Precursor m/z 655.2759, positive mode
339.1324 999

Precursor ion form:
[2M+Na]+
Anyone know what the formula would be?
C17H20N2O4
Q: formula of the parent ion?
C34H40N4NaO8+
Equivalents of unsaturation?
9
MS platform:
Bruker timsTOF Pro 2
Which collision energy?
40 eV
Collision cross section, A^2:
247.8
